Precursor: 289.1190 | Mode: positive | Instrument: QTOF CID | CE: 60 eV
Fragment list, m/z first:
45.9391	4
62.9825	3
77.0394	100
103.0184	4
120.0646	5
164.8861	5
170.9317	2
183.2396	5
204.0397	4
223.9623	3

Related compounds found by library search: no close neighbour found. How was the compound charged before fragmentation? [M+H]+. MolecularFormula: C15H16N2O4. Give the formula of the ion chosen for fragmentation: C15H17N2O4+. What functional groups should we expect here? ester; methoxy; benzene ring. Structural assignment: COC(=O)c1ccc(-c2noc(C3CCOCC3)n2)cc1.
